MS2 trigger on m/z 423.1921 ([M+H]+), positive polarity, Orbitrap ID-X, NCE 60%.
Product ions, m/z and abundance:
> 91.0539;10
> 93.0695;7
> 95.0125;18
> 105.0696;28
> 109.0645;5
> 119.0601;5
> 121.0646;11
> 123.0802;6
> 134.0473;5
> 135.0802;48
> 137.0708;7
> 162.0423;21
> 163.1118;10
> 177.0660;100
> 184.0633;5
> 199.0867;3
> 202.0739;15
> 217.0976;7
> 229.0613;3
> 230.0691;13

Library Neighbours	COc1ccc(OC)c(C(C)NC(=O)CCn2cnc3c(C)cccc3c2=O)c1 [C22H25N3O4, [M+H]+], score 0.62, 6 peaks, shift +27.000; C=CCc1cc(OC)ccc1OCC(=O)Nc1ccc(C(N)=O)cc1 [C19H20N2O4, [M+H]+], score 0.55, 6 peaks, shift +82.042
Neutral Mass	422.1842
Formula	C24H26N2O5
Fragments	177.0660 C9H9N2O2+; 135.0802 C9H11O+; 105.0696 C8H9+
Diagnostic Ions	91.0539 = benzyl/tropylium
Smiles	COc1ccc(NC(=O)c2ccco2)cc1NC(=O)COc1cc(C)ccc1C(C)C
